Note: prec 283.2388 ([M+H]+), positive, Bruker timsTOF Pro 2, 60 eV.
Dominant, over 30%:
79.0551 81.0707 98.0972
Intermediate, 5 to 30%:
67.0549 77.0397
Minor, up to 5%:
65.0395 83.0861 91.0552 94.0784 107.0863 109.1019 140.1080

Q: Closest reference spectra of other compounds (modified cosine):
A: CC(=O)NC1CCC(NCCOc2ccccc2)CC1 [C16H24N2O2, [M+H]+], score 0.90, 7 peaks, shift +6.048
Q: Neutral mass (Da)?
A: 282.2307
Q: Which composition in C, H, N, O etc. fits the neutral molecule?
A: C16H30N2O2
Q: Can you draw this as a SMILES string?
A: CC(=O)NC1CCC(NC2CCCCCC2CO)CC1
Q: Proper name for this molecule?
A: N-(4-{[2-(hydroxymethyl)cycloheptyl]amino}cyclohexyl)acetamide
